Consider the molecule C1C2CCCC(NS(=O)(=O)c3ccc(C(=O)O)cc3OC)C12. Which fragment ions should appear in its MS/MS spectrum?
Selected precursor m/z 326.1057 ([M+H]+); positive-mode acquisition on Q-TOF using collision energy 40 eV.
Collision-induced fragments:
strong (>30%): 77.0387 93.0696 95.0862 121.0284 167.0339
medium (5-30%): 67.0535 93.0327 95.0497 96.0786 111.0443 121.0319 122.9895 126.0930 139.0393 157.0050 164.0337
